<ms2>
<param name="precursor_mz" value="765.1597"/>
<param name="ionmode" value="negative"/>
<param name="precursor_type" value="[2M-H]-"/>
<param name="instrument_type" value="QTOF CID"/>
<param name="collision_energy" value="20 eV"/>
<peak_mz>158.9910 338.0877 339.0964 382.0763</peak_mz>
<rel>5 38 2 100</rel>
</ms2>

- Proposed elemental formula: C17H18FNO6S
- Interpreted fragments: 382.0763 C17H17FNO6S-
- Predicted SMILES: c1cc(F)c(C(=O)O)cc1S(=O)(=O)N(C)Cc1cccc(OC)c1OC
